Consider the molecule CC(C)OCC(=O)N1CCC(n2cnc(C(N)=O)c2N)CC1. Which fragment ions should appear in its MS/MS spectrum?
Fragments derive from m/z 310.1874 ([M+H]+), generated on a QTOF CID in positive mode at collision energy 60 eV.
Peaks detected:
Peak m/z = 84.0812; 110.0356; 96.0815; 98.0971; 142.0874; 88.0399; 82.0654; 82.0405; 80.0507; 70.0658; 100.0394; 124.0765; 122.0357
Height = 100; 38; 34; 31; 14; 14; 12; 5; 5; 3; 2; 2; 2
label = C5H10N+; C4H4N3O+; C6H10N+; C6H12N+; C7H12NO2+; C3H6NO2+; C5H8N+; C3H4N3+; C5H6N+; C4H8N+; C4H6NO2+; C7H10NO+; C5H4N3O+
CCS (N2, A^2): 174.6
